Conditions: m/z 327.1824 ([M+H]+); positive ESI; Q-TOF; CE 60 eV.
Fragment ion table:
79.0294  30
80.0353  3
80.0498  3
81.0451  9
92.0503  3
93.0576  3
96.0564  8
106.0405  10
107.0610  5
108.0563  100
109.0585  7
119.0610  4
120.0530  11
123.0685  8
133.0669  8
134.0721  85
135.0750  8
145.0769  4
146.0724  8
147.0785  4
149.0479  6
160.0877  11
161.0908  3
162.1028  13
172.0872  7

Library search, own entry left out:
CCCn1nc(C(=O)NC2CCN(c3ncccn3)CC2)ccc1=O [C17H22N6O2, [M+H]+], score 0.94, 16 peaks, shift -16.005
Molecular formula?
C18H22N4O2
Which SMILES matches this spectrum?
COc1ccccc1N(C)C(=O)C1CCN(c2ncccn2)CC1
